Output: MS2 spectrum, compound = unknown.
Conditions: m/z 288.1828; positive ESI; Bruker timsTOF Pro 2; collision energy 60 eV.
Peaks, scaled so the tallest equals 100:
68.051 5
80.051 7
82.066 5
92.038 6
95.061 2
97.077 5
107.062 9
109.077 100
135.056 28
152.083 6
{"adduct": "[M+H]+", "neutral_mass": "287.1746", "precursor_ion": "C15H22N5O+", "fragments": "135.056 C7H7N2O+, 109.077 C6H9N2+, 107.062 C6H7N2+, 92.038 C5H4N2+, 80.051 C5H6N+", "formula": "C15H21N5O", "rdbe": "8", "groups": "amide, pyrazole", "smiles": "c1(C(=O)NCc2c(C)n[nH]c2C)c(C2CCC2)cnn1C"}
